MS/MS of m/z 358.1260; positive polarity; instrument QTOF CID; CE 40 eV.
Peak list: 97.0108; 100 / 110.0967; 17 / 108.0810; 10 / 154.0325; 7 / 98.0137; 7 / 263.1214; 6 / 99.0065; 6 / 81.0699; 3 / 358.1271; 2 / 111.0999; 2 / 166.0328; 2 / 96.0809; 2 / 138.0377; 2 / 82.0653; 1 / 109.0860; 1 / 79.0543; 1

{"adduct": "[M+H]+", "candidate_formulas": "C15H23N3O3S2 (+1.8 ppm), C14H20ClN5O4 (-4.6 ppm), C14H18F2N5O2P (+5.9 ppm); 80 CHNOPSFCl formulas within 10 ppm", "formula": "C15H23N3O3S2", "fragments": "110.0967 C7H12N+; 108.0810 C7H10N+; 97.0108 C5H5S+", "groups": "amide; secondary amine; sulfonamide; piperidine; thiophene", "smiles": "CNS(=O)(=O)CC(=O)N(Cc1ccsc1)C1CC12CCNCC2"}
